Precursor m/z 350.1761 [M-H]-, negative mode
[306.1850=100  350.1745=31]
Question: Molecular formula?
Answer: C22H25NO3
Question: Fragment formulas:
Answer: 306.1850 C21H24NO-
Question: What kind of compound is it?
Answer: Benzenoids > Tetralins
Question: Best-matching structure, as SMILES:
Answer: CC1(C)CCC(C)(C)c2cc(NC(=O)c3ccc(C(=O)O)cc3)ccc21
Question: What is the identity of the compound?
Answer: Tamibarotene
Question: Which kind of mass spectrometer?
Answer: Orbitrap ID-X
Question: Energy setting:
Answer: NCE 30
